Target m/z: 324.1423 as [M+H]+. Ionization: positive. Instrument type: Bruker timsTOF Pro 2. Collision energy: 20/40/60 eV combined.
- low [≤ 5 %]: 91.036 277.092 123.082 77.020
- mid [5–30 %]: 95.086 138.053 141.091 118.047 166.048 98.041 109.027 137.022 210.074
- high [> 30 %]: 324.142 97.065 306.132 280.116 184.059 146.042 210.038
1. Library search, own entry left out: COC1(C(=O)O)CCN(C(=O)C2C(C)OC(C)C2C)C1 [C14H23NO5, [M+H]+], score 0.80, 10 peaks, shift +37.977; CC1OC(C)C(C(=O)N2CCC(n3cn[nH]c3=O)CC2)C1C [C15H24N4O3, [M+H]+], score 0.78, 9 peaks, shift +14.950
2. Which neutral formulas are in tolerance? C17H22FNO2S (-1.6 ppm), C14H20F3NO4 (+1.8 ppm), C16H21NO6 (-5.8 ppm); 39 CHNOPSFCl formulas within 10 ppm
3. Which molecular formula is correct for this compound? C14H20F3NO4
4. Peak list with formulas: 306.132 C14H19F3NO3+; 280.116 C12H17F3NO3+; 97.065 C6H9O+
5. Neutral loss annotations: H2O (water) to 306.132
6. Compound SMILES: CC1OC(C)C(C(=O)N2CCC(C(=O)O)(C(F)(F)F)C2)C1C
